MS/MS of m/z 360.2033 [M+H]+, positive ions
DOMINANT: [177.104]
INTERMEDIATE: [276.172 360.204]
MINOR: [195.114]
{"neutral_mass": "359.1957", "formula": "C18H25N5O3", "precursor_ion": "C18H26N5O3+", "fragments": "276.172 C15H22N3O2+; 177.104 C10H13N2O+", "smiles": "COC1CC(c2nnc(C)o2)N(C(=O)c2cc(C3CCCCC3)n[nH]2)C1", "instrument": "Bruker timsTOF Pro 2", "collision_energy": "stepped 20/40/60 eV", "ccs": "191.6"}
